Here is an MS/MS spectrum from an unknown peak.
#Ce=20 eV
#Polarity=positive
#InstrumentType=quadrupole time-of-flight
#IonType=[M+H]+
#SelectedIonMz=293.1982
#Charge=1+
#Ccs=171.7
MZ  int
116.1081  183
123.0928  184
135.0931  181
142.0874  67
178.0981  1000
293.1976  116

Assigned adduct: [M+H]+. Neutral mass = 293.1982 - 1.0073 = 292.1909 Da.
Of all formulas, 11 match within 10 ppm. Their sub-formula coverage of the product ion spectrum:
C12H25FN4O3 -0.5 ppm, 15%
C8H24N10S +1.1 ppm, 27%
C15H24N4O2 +3.4 ppm, 100%
C8H21FN10O +8.7 ppm, 89%
C10H22F2N8 -9.0 ppm, 23%
Selected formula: C15H24N4O2 (error +3.4 ppm, RDBE 6).
Major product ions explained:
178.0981 C9H12N3O+, loss of C6H13NO
142.0874 C7H12NO2+, loss of C8H13N3
135.0931 C8H11N2+, loss of C7H14N2O2
123.0928 C7H11N2+, loss of C8H14N2O2
116.1081 C6H14NO+, loss of C9H11N3O
Pieces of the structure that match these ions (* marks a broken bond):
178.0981 *C(=O)NCc1cccnc1N(C)C
142.0874 *C(=O)N1CCC(CO)CC1
135.0931 *Cc1cccnc1N(C)C
123.0928 *c1cccnc1N(C)C
Final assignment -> N-{[2-(dimethylamino)pyridin-3-yl]methyl}-4-(hydroxymethyl)piperidine-1-carboxamide, C15H24N4O2, CN(C)c1ncccc1CNC(=O)N1CCC(CO)CC1
